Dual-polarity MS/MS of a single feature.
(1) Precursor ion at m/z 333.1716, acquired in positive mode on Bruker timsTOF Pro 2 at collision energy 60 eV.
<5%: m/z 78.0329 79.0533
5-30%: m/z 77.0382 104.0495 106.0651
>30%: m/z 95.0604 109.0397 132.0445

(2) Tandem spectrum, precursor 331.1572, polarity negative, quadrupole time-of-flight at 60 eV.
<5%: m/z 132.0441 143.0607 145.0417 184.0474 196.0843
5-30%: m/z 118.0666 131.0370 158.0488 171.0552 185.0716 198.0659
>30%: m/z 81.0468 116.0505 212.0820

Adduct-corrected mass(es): 332.1643 from 333.1716 as [M+H]+, 332.1645 from 331.1572 as [M-H]-.
formula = C20H20N4O
fragments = from the [M-H]- precursor, 212.0820 C12H10N3O-; 198.0659 C11H8N3O-; 118.0666 C8H8N-; 116.0505 C8H6N-; 81.0468 C4H5N2-
smiles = Cc1cc(C(=O)Nc2ccccc2CN2CCc3ccccc32)[nH]n1
name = N-{2-[(2,3-dihydro-1H-indol-1-yl)methyl]phenyl}-3-methyl-1H-pyrazole-5-carboxamide
